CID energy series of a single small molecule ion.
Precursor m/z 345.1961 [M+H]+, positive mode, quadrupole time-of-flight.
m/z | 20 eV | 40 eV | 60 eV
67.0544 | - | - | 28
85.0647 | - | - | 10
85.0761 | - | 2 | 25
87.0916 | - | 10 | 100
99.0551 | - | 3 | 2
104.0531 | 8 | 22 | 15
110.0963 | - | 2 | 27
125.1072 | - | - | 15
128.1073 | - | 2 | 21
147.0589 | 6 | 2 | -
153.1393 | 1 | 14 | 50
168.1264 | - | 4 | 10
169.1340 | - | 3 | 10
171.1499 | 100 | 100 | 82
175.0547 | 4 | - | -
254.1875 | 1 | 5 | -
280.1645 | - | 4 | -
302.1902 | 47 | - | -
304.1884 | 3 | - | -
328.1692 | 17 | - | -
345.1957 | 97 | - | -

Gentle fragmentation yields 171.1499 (C9H19N2O+) as the main ion, while stronger fragmentation makes 87.0916 (C4H11N2+) the main ion.
fragments: 328.1692 C15H26N3O3S+, 302.1902 C14H28N3O2S+, 171.1499 C9H19N2O+, 169.1340 C9H17N2O+, 153.1393 C9H17N2+, 128.1073 C7H14NO+, 125.1072 C7H13N2+, 110.0963 C7H12N+
formula: C15H28N4O3S
smiles: CSCCC(NC(N)=O)C(=O)N1CCN(C2CCCC2O)CC1
